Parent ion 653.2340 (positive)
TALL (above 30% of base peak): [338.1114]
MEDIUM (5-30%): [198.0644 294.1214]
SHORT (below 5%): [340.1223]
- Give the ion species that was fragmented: [2M+Na]+
- What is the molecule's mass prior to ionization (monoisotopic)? 315.1219
- Candidate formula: C16H17N3O4
- Can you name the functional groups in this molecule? carboxylic acid, amide, benzene ring, imidazole
- What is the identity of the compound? 2,2-dimethyl-1-{[3-(2-oxo-2,3-dihydro-1H-imidazol-1-yl)phenyl]carbamoyl}cyclopropane-1-carboxylic acid
- Canonical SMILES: CC1(C)CC1(C(=O)O)C(=O)Nc1cccc(-n2cc[nH]c2=O)c1
- Instrument: Bruker timsTOF Pro 2
- CE: 20/40/60 eV combined
- CCS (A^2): 232.9
